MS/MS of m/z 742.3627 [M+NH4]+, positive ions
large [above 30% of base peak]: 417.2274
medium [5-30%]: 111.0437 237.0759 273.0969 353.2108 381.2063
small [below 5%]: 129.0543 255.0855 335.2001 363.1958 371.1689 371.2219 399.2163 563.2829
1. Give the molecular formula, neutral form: C36H52O15
2. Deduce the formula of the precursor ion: C36H56NO15+
3. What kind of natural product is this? Terpenoids > Steroids
4. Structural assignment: CC1OC(OC2CCC3(C=O)C4CCC5(C)C(c6ccc(=O)oc6)CCC5(O)C4CCC3(O)C2)C(O)C(O)C1OC1OC(CO)C(O)C(O)C1O
5. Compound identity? Hellebrin
6. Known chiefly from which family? Ranunculaceae
7. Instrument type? Orbitrap ID-X
8. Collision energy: NCE 15
